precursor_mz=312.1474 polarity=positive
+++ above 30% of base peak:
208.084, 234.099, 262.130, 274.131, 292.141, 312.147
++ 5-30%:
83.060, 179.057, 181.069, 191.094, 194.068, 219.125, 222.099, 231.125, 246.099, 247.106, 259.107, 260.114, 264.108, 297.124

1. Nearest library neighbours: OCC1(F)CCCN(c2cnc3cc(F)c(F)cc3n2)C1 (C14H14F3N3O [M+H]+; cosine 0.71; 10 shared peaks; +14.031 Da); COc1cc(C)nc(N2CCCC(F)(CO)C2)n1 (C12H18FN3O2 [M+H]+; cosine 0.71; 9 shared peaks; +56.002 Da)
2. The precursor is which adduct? [M+H]+
3. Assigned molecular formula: C13H18FN5O3
4. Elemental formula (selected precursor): C13H19FN5O3+
5. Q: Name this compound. 8-[3-fluoro-3-(hydroxymethyl)piperidin-1-yl]-3,7-dimethyl-2,3,6,7-tetrahydro-1H-purine-2,6-dione
6. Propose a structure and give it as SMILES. Cn1c(N2CCCC(F)(CO)C2)nc2c1c(=O)[nH]c(=O)n2C
7. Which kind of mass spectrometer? Bruker timsTOF Pro 2
8. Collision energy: 40 eV
9. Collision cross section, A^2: 167.0
